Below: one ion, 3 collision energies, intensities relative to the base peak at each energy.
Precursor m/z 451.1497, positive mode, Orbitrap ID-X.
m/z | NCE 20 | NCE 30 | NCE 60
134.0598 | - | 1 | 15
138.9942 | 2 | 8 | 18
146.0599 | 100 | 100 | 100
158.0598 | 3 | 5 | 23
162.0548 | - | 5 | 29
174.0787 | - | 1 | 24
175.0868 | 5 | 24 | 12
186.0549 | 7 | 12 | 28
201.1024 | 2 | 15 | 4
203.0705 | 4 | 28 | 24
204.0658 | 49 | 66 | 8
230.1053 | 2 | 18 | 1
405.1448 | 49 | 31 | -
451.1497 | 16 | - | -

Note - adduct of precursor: [M+H]+. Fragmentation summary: 405.1448 C23H21N2O5+; 230.1053 C13H14N2O2+; 204.0658 C11H10NO3+; 203.0705 C12H11O3+; 201.1024 C12H13N2O+; 186.0549 C11H8NO2+; 175.0868 C10H11N2O+; 174.0787 C10H10N2O+. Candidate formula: C24H22N2O7. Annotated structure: Cc1cc(=O)oc2cc(OC(C)C(=O)NC(Cc3c[nH]c4ccc(O)cc34)C(=O)O)ccc12.
